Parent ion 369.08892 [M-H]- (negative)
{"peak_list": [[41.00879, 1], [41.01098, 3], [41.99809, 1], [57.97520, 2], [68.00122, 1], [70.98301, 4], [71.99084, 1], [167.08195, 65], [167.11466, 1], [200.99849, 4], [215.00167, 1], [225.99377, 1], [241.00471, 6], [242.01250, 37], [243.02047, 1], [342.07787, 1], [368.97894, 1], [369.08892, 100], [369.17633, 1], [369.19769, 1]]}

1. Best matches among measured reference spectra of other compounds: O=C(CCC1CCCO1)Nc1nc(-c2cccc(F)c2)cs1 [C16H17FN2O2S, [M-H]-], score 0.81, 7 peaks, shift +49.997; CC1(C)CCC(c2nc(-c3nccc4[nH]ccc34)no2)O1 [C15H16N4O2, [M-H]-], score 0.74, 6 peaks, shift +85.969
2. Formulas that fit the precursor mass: C17H17F3N2O2S (-0.2 ppm), C10H21ClF2N2O8 (+2.0 ppm), C13H24FN2O3PS2 (+3.2 ppm); 68 CHNOPSFCl formulas within 5 ppm
3. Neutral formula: C17H17F3N2O2S
4. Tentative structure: CC1(C(=O)Nc2nc(-c3cccc(C(F)(F)F)c3)cs2)CCOCC1
5. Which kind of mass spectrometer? Orbitrap ID-X
6. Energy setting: merged NCE 20/60
